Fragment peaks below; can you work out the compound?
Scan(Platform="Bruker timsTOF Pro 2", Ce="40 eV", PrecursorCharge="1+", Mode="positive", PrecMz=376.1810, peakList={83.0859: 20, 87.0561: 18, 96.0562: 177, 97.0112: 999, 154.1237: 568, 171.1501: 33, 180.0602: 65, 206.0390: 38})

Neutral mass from [M+H]+: 376.1810 - 1.0073 = 375.1737 Da.
Of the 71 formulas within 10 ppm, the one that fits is C18H25N5O2S (+2.2 ppm, RDBE 9).
Fragment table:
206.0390 C9H8N3OS+, loss of C9H18N2O
180.0602 C8H10N3S+, loss of C10H16N2O2
154.1237 C9H16NO+, loss of C9H10N4OS
97.0112 C5H5S+, loss of C13H21N5O2
96.0562 C4H6N3+, loss of C14H20N2O2S
Cleavage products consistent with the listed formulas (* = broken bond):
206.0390 *C(=O)Nc1ccnn1Cc1cccs1
180.0602 *Nc1ccnn1Cc1cccs1
154.1237 *CCNC(=O)CC1CCCC1
97.0112 *Cc1cccs1
Conclusion: 2-cyclopentyl-N-{2-[({1-[(thiophen-2-yl)methyl]-1H-pyrazol-5-yl}carbamoyl)amino]ethyl}acetamide, C18H25N5O2S, O=C(CC1CCCC1)NCCNC(=O)Nc1ccnn1Cc1cccs1.
